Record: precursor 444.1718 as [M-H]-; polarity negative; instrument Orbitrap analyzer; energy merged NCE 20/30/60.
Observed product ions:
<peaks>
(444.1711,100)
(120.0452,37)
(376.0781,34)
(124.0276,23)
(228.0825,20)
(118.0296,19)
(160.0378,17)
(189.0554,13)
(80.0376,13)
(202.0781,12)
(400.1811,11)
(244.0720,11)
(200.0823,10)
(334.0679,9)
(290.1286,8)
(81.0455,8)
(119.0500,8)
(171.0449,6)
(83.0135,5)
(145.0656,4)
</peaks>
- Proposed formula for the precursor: C26H23FN3O3-
- What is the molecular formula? C26H24FN3O3
- Unsaturation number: 16
- Can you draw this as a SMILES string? c1cc(CN(Cc2ccc(OCc3ccccc3)cc2)Cc2ncc(C(=O)O)[nH]2)ccc1F
